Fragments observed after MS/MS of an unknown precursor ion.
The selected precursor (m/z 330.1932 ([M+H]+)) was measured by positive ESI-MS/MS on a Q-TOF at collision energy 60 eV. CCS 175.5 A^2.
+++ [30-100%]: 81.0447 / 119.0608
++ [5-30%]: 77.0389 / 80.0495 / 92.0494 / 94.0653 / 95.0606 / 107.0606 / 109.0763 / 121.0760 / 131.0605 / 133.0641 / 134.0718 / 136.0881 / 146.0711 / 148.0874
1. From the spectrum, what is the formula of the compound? C17H23N5O2
2. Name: (2S,3S)-N-[(3-cyclopropyl-1,2,4-oxadiazol-5-yl)methyl]-2-[1-(cyclopropylmethyl)-1H-pyrazol-5-yl]oxolan-3-amine
3. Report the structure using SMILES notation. C1CC1Cn1nccc1C1OCCC1NCc1nc(C2CC2)no1
